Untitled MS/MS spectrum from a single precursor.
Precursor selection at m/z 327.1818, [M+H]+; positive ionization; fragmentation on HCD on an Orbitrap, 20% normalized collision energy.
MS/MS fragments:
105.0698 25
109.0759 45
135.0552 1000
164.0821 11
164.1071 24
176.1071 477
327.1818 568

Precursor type [M+H]+; M(neutral) = 327.1818 - 1.0073 = 326.1745 Da.
Exam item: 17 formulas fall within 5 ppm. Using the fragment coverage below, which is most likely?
C18H22N4O2 +0.8 ppm, 100%
C15H23FN4O3 -2.7 ppm, 100%
C13H23ClN8 +3.4 ppm, 37%
C16H27N2O3P -4.3 ppm, 99%
C17H27ClN2O2 -4.9 ppm, 99%
Coverage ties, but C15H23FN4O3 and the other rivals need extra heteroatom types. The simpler C18H22N4O2 is right (+0.8 ppm; RDBE 10).
Can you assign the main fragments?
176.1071 C11H14NO+, loss of C7H9N3O
135.0552 C7H7N2O+, loss of C11H16N2O
109.0759 C6H9N2+, loss of C12H14N2O2
Each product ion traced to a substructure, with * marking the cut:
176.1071 *Cc1cccc(N2CCOCC2)c1
135.0552 *C(=O)c1ccc(NC)nc1
109.0759 *c1ccc(NC)nc1
ID: CNc1ccc(C(=O)NCc2cccc(N3CCOCC3)c2)cn1  FORMULA: C18H22N4O2
